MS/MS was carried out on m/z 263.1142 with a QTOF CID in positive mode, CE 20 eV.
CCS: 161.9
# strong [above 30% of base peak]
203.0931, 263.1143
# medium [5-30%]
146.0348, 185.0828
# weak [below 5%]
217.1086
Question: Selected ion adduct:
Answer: [M+H]+
Question: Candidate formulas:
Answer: C12H14N4O3 (+1.3 ppm), C6H16F2N4O5 (-7.4 ppm), C12H14F4N2 (-9.1 ppm); 16 CHNOPSFCl formulas within 10 ppm
Question: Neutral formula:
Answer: C12H14N4O3
Question: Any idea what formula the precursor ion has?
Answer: C12H15N4O3+
Question: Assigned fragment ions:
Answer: 203.0931 C10H11N4O+, 185.0828 C10H9N4+, 146.0348 C7H4N3O+
Question: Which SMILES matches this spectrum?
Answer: CCC(NC(=O)c1ccnc2[nH]cnc12)C(=O)OC
